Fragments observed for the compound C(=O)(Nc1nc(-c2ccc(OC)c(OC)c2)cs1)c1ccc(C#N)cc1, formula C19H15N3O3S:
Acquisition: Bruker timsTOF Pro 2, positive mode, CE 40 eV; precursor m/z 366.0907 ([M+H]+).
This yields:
     Mass       int       Ion
  102.034        29    C7H4N+
  130.029       100   C8H4NO+
  162.068         4
  189.025         7 C10H7NOS+
  205.020         6 C10H7NO2S+
  220.043         3 C11H10NO2S+
  221.039         3
  236.062         3
  348.083         2 C19H14N3O2S+
CCS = 195.8
